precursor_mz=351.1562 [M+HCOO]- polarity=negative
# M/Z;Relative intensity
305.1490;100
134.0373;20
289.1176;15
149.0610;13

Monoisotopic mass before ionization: 306.1580
Molecular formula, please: C16H22N2O4
The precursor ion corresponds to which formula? C17H23N2O6-
In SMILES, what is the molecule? COc1cc(C=CC(=O)NCCCCNC(C)=O)ccc1O
Q: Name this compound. (E)-N-(4-acetamidobutyl)-3-(4-hydroxy-3-methoxyphenyl)prop-2-enamide
Instrument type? Orbitrap ID-X
Which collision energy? merged NCE 15/20/60
